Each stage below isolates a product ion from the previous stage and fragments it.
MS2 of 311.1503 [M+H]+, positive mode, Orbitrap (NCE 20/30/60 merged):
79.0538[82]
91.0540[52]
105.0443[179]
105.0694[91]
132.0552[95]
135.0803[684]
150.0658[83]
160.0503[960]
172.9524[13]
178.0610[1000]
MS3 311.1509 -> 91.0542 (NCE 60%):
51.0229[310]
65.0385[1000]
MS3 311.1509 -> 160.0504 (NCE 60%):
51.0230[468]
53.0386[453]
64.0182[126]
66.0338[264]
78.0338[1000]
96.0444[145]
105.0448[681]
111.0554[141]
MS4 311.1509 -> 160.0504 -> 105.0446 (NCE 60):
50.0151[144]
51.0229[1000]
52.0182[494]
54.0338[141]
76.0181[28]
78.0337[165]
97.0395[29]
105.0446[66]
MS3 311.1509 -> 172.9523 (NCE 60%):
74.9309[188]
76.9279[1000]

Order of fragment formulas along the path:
C17H19N4O2+ -(C10H12N4O2)-> C7H7+
C17H19N4O2+ -(C9H13NO)-> C8H6N3O+ -(C2HNO)-> C6H5N2+
{"formula": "C17H18N4O2", "smiles": "COc1cc(C)cc(CNC(=O)c2cnn3ccc(C)nc23)c1"}
